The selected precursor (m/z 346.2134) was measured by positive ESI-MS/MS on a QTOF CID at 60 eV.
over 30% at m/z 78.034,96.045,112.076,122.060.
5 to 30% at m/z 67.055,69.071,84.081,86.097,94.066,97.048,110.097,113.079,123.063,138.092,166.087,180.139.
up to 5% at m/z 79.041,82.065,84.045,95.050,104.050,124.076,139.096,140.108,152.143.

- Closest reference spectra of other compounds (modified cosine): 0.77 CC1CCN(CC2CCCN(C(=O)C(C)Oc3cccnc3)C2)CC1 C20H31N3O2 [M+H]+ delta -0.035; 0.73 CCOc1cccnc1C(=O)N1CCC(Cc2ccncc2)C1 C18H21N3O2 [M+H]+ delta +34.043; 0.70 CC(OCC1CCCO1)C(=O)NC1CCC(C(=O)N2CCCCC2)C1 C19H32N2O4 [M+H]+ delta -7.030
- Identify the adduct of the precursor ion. [M+H]+
- Molecular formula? C19H27N3O3
- Substructures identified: amide, pyridine, piperidine
- Candidate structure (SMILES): CC(Oc1cccnc1)C(=O)NC1CCC(C(=O)N2CCCCC2)C1
